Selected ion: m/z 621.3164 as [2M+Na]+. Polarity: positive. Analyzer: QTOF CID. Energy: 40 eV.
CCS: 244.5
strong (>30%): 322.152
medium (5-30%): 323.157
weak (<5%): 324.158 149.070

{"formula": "C17H21N3O2", "fragments": "322.152 C17H21N3NaO2+", "smiles": "Cc1cc(CN(C)C(=O)NCC2(c3ccccc3)CC2)no1"}
